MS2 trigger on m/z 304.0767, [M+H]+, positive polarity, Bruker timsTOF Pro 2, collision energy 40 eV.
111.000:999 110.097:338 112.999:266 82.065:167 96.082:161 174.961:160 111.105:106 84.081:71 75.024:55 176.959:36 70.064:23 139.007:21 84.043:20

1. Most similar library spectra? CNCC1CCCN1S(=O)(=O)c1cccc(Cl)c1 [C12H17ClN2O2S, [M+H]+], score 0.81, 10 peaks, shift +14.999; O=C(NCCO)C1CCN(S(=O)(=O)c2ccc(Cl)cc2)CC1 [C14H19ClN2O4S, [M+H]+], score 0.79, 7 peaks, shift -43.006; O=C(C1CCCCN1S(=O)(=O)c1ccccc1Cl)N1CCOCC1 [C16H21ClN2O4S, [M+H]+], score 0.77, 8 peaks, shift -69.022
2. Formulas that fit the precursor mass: C13H18ClNO3S (-0.6 ppm), C10H12F2N5O2P (-0.8 ppm), C14H13F4NS (-3.5 ppm); 55 CHNOPSFCl formulas within 10 ppm
3. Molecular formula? C13H18ClNO3S
4. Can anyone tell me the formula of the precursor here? C13H19ClNO3S+
5. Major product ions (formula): 111.000 C6H4Cl+, 110.097 C7H12N+, 82.065 C5H8N+
6. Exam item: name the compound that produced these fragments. 1-[1-(3-chlorobenzenesulfonyl)piperidin-2-yl]ethan-1-ol
7. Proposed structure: C1CCCN(S(=O)(=O)c2cccc(Cl)c2)C1C(C)O
